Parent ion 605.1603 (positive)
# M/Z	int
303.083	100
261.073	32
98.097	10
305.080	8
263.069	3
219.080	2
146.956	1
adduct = [2M+H]+
neutral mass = 302.0759
formula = C12H18N2O3S2
smiles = CC(=O)N1CCC(CNS(=O)(=O)c2cccs2)CC1
name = N-[(1-acetylpiperidin-4-yl)methyl]thiophene-2-sulfonamide
instrument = Bruker timsTOF Pro 2
collision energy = 20/40/60 eV combined
ccs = 222.9
